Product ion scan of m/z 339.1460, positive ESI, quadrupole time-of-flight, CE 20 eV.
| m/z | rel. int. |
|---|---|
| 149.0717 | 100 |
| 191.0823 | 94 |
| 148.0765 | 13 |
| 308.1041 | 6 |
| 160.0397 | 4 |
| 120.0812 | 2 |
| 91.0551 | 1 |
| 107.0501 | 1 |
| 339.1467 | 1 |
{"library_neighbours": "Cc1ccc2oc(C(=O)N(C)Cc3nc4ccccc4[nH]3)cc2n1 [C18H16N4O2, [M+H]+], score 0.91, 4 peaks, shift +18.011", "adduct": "[M+H]+", "formula": "C18H18N4O3", "neutral_losses": "CH5N (methylamine) to 308.1041", "groups": "amide, methoxy, benzene ring", "smiles": "CNC(=O)c1ccc(CNc2nc(-c3cccc(OC)c3)no2)cc1"}
